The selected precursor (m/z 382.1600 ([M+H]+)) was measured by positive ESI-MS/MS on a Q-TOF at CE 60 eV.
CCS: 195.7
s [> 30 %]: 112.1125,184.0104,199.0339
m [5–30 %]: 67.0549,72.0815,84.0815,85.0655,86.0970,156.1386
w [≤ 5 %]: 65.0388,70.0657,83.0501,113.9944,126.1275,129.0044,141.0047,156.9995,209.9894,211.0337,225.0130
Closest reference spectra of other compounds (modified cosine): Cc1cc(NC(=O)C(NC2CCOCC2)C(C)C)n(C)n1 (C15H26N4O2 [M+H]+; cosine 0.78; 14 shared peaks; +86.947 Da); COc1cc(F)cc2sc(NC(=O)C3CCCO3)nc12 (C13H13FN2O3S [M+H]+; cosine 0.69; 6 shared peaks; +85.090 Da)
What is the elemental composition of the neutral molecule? C18H24FN3O3S
Assign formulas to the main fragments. 199.0339 C8H8FN2OS+, 184.0104 C7H5FN2OS+, 156.1386 C9H18NO+, 112.1125 C7H14N+, 86.0970 C5H12N+, 84.0815 C5H10N+, 72.0815 C4H10N+, 67.0549 C5H7+
Give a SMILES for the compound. COc1cc(F)cc2sc(NC(=O)C(NC3CCOCC3)C(C)C)nc12
Best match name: N-(6-fluoro-4-methoxy-1,3-benzothiazol-2-yl)-3-methyl-2-[(oxan-4-yl)amino]butanamide
